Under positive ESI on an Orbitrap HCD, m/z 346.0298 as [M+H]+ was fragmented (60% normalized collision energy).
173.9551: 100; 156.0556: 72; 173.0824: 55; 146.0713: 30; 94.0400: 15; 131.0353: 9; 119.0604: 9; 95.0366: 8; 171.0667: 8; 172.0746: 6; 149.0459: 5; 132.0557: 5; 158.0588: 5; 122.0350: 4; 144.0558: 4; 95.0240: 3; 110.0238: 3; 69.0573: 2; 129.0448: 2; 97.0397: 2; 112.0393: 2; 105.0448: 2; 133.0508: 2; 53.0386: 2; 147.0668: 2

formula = C14H12BrN5O
groups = nitrile, pyridine, pyrrolidine, aryl bromide
smiles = Brc1cnccc1OC1CCN(c2nccnc2C#N)C1
